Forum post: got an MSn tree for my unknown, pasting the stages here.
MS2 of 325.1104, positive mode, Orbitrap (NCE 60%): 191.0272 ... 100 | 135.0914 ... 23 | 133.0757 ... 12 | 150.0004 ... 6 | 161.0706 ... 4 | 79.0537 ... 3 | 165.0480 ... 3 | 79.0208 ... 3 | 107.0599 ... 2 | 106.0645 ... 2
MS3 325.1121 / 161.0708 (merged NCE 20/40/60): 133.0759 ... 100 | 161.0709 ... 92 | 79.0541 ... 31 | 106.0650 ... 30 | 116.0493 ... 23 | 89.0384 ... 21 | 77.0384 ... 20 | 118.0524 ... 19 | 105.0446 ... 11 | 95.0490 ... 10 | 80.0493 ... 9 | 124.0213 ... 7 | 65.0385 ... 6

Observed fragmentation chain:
C17H17N4OS+, minus C8H8N2S gives C9H9N2O+
adduct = [M+H]+
formula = C17H16N4OS
smiles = c12ncnc(C(=O)Nc3ccc4sc(C)nc4c3)c1CCCC2
